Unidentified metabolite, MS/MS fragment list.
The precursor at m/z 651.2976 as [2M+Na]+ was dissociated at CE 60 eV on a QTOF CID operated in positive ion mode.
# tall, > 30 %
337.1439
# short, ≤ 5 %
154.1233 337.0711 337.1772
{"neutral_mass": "314.1543", "precursor_ion": "C34H38F2N8NaO2+", "fragments": "337.1439 C17H19FN4NaO+", "formula": "C17H19FN4O", "rdbe": "10", "groups": "amide; benzene ring; pyrimidine; aryl fluoride", "name": "N-[(4-aminopyrimidin-2-yl)methyl]-1-(3-fluorophenyl)cyclopentane-1-carboxamide", "smiles": "Nc1ccnc(CNC(=O)C2(c3cccc(F)c3)CCCC2)n1"}
